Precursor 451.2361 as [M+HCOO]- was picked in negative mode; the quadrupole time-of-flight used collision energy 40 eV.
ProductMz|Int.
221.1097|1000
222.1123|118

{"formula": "C21H31FN4O3", "precursor_ion": "C22H32FN4O5-", "smiles": "CC(C)(CNC(=O)N1CCC(NC(=O)c2ccc(F)cc2)CC1)N1CCOCC1"}
